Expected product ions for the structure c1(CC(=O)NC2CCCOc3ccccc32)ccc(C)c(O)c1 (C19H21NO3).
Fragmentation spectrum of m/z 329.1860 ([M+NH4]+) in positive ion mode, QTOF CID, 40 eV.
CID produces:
M/Z & rel. int. & Annotation \\
79.0549 & 4 & C6H7+ \\
103.0545 & 8 & C8H7+ \\
105.0705 & 21 & C8H9+ \\
120.0579 & 3 & C8H8O+ \\
135.0808 & 100 & C9H11O+ \\
CCS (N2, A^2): 173.5
